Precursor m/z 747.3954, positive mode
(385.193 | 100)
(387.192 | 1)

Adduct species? [2M+Na]+. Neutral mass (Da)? 362.2028. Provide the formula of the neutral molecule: C20H30N2O2S. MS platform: Bruker timsTOF Pro 2. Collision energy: 40 eV. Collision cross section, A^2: 274.3.
